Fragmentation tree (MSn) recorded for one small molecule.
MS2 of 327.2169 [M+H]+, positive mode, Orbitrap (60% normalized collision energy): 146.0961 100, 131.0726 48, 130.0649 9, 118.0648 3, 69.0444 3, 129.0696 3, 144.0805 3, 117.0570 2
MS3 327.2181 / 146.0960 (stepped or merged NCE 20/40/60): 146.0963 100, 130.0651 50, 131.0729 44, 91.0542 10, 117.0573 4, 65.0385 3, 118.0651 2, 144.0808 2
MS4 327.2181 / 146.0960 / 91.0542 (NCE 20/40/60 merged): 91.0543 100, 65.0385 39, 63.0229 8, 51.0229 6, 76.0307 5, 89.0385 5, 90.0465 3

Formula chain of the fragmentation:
C19H27N4O+, minus C9H15N3O gives C10H12N+, minus C3H5N gives C7H7+
What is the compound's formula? C19H26N4O
Identified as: rac-(1R,2R)-4-[(1H-imidazol-1-yl)methyl]-2-{[(1,2,3,4-tetrahydroquinolin-8-yl)methyl]amino}cyclopentan-1-ol
Translate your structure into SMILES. OC1CC(Cn2ccnc2)CC1NCc1cccc2c1NCCC2
